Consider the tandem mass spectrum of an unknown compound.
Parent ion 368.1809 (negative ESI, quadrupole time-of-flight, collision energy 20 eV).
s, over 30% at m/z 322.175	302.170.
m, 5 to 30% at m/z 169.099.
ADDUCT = [M+HCOO]-
FORMULA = C14H24F3N3O2
SMILES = CC(C)NC(=O)CC(C)NC(=O)N1CCCC(C(F)(F)F)C1
NAME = N-(propan-2-yl)-3-{[3-(trifluoromethyl)piperidine-1-carbonyl]amino}butanamide
